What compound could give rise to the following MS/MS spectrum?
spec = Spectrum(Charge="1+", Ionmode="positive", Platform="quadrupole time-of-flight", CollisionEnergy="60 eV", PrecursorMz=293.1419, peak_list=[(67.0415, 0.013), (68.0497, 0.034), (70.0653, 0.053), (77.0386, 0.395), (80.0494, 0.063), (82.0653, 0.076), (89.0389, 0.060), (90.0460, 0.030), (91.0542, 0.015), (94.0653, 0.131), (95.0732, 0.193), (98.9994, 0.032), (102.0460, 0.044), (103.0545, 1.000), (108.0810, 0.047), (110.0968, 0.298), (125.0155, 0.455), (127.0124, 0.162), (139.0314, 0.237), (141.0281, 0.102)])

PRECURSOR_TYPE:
[M+H]+
Based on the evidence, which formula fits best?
C16H21ClN2O
Tentative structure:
c1(CCC(=O)NC2CCN(C3CC3)C2)ccccc1Cl
